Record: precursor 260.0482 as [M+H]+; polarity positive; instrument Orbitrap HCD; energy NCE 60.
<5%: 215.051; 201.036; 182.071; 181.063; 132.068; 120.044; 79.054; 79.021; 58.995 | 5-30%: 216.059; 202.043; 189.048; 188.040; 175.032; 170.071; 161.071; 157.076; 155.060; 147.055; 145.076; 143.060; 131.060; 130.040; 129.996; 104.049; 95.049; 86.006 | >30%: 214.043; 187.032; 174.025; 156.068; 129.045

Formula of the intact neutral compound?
C12H9N3O2S
Compound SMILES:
O=C([O-])C[n+]1c(-c2cscn2)[nH]c2ccccc21
Chemical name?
[2-(1,3-thiazol-4-yl)-1H-benzimidazol-1-yl]acetic acid
